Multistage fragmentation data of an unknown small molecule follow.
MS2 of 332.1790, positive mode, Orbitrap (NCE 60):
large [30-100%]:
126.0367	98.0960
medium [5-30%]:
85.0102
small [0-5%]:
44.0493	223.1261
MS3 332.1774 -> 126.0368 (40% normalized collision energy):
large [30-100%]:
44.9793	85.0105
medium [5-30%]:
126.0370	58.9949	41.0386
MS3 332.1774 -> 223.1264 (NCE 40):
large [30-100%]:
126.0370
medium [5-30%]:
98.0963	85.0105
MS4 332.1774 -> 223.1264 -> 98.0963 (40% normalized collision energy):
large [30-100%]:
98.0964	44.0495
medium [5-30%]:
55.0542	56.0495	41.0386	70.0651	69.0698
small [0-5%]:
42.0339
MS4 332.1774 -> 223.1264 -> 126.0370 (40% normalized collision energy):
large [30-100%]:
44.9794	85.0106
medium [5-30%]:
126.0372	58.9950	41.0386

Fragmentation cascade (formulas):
C18H26N3OS+ -(C12H18N2O)-> C6H8NS+
C18H26N3OS+ -(C6H7NO)-> C12H19N2S+ -(C6H7NS)-> C6H12N+
C18H26N3OS+ -(C6H7NO)-> C12H19N2S+ -(C6H11N)-> C6H8NS+
adduct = [M+H]+
formula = C18H25N3OS
smiles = C1C(COc2ccnc(C)c2)CCCN1Cc1sc(C)nc1C
